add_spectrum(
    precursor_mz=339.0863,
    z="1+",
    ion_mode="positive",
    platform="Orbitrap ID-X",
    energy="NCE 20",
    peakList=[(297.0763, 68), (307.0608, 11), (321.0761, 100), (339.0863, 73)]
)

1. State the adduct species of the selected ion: [M+H]+
2. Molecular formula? C19H14O6
3. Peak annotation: 321.0761 C19H13O5+, 307.0608 C18H11O5+, 297.0763 C17H13O5+
4. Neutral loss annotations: H2O (water) to 321.0761
5. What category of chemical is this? Phenylpropanoids and polyketides > Angucyclines
6. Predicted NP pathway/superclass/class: Polyketides / Polycyclic aromatic polyketides / Angucyclines
7. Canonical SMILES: CC1(O)CC(=O)c2c(cc(O)c3c2C(=O)c2cccc(O)c2C3=O)C1
8. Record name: Rabelomycin
